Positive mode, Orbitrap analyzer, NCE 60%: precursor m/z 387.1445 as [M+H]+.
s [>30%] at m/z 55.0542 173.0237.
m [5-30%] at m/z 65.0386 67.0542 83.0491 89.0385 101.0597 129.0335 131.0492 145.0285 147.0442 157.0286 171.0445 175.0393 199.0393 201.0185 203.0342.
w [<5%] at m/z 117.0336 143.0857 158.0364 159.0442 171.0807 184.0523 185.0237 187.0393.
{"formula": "C21H22O7", "fragments": "203.0342 C11H7O4+; 201.0185 C11H5O4+; 173.0237 C10H5O3+; 171.0445 C11H7O2+; 157.0286 C10H5O2+; 83.0491 C5H7O+; 67.0542 C5H7+; 55.0542 C4H7+", "class": "Phenylpropanoids and polyketides > Coumarins and derivatives > Furanocoumarins", "smiles": "CC=C(C)C(=O)OC(C)(C)C(O)COc1c2occc2cc2ccc(=O)oc12"}
